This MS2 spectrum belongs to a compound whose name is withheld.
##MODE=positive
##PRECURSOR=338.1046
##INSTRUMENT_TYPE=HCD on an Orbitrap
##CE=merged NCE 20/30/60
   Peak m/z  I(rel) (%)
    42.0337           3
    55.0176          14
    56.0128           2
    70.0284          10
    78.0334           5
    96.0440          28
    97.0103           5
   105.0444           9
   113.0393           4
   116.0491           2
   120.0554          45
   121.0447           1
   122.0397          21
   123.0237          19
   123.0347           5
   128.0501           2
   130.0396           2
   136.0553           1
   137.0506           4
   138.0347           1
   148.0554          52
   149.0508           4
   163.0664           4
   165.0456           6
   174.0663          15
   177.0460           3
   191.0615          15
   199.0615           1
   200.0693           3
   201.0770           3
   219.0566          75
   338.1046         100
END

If [M+H]+ is correct, the neutral compound is 338.1046 - 1.0073 = 337.0973 Da.
Formula: C17H12FN5O2, -0.5 ppm, RDBE 14 (one of 38 candidates at 5 ppm).
Explained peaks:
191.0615 C10H8FN2O+, loss of C7H5N3O
174.0663 C9H8N3O+, loss of C8H5FN2O
165.0456 C8H6FN2O+, loss of C9H7N3O
163.0664 C9H8FN2+, loss of C8H5N3O2
149.0508 C8H6FN2+, loss of C9H7N3O2
120.0554 C6H6N3+, loss of C11H7FN2O2
78.0334 C5H4N+, loss of C12H9FN4O2
Product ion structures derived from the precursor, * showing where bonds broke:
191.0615 *CCc1nnc(-c2ccccc2F)o1
174.0663 *CCc1nc(-c2ccccn2)no1
165.0456 *c1nnc(-c2ccccc2F)o1
78.0334 *c1ccccn1
With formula C17H12FN5O2, the structure that explains the spectrum is Fc1ccccc1-c1nnc(CCc2nc(-c3ccccn3)no2)o1.
